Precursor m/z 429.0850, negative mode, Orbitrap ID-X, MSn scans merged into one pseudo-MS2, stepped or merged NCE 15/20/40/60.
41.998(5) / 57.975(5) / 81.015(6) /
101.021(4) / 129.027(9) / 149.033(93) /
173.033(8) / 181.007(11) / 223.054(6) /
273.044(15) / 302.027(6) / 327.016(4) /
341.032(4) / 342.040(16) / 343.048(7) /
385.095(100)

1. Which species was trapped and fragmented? [M-H]-
2. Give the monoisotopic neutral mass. 430.0923
3. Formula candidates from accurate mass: C17H17F3N4O4S (0.0 ppm), C15H25ClF5O2PS (+0.3 ppm), C18H23Cl2F3O4 (-0.6 ppm), C21H20FN2O3PS (+1.5 ppm); 150 CHNOPSFCl formulas within 5 ppm
4. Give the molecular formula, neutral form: C17H17F3N4O4S
5. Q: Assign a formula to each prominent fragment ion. 385.095 C16H16F3N4O2S-, 181.007 C7H5N2O2S-, 149.033 C5H4F3N2-
6. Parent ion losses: CO2 (carbon dioxide) to 385.095
7. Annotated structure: C(=O)(O)c1c(Cc2c(C(F)(F)F)n[nH]c2C)sc2c1c(=O)n(C)c(=O)n2C(C)C
